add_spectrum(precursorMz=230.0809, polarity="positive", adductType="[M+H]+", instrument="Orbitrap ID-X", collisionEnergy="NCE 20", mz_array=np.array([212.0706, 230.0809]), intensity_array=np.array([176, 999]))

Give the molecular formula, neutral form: C13H11NO3
Product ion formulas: 212.0706 C13H10NO2+
What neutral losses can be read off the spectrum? H2O (water) to 212.0706
What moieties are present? carboxylic acid, benzene ring, pyridine
Enter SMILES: Cc1cccc(-c2ccc(C(=O)O)c(=O)[nH]2)c1
